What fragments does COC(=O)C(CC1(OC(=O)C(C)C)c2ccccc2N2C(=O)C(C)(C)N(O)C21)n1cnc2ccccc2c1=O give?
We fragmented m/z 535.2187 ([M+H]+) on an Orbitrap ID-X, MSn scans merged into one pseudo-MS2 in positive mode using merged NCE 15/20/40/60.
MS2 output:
DOMINANT [> 30 %] at m/z 284.116, 255.113, 223.087, 213.103, 196.100, 195.092, 185.108, 154.065.
